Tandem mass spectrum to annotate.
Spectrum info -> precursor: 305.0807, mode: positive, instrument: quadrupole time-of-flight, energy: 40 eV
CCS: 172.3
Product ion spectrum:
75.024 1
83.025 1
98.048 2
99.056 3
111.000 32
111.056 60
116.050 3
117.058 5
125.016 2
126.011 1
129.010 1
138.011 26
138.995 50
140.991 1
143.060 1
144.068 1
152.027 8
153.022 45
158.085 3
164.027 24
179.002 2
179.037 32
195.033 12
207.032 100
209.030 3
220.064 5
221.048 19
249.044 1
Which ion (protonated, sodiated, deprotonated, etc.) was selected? [M+H]+
Formula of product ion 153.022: C7H6ClN2+
Determine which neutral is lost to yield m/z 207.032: C4H6N2O
What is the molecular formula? C14H13ClN4O2
RDB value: 10
Identify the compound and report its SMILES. Cc1noc(CCCc2nnc(-c3cccc(Cl)c3)o2)n1
